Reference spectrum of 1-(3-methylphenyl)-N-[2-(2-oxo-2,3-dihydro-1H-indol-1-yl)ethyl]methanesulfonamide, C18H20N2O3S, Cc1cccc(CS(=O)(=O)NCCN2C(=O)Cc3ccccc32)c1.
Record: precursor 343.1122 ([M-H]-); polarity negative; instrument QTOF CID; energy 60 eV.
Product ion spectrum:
78.9725[212] <HNO2S-> / 116.0500[245] <C8H6N-> / 131.0371[375] <C8H5NO-> / 132.0453[999] <C8H6NO-> / 144.0454[825] <C9H6NO-> / 146.0591[36] <C9H8NO-> / 158.0601[51] <C10H8NO-> / 175.0870[261] <C10H11N2O->
Ion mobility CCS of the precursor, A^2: 173.7
